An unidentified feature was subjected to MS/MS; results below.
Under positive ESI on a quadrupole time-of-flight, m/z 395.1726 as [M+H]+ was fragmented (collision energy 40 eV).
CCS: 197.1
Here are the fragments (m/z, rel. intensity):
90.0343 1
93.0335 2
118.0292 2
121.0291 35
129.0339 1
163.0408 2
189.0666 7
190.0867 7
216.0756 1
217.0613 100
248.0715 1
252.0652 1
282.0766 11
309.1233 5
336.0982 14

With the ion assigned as [M+H]+, the free molecule has mass 395.1726 - 1.0073 = 394.1653.
Tolerance 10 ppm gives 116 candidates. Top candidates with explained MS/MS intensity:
C14H22N10O2S +1.4 ppm, 100%
C12H24FN8O4P +2.8 ppm, 99%
C21H22N4O4 +3.1 ppm, 100%
Tied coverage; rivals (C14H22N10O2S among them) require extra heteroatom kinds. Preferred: C21H22N4O4, +3.1 ppm, RDBE 13.
Main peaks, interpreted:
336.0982 C18H14N3O4+, loss of C3H9N
217.0613 C11H9N2O3+, loss of C10H14N2O
190.0867 C11H12NO2+, loss of C10H11N3O2
189.0666 C10H9N2O2+, loss of C11H14N2O2
Fragmentation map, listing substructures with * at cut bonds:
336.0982 *C(=O)c1ccc(NC(=O)c2cccc(-c3nnc(COC)o3)c2)cc1
217.0613 *C(=O)c1cccc(-c2nnc(COC)o2)c1
189.0666 *c1cccc(-c2nnc(COC)o2)c1
Assigned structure n1nc(COC)oc1-c1cccc(C(=O)Nc2ccc(C(=O)NCCC)cc2)c1; molecular formula C21H22N4O4.
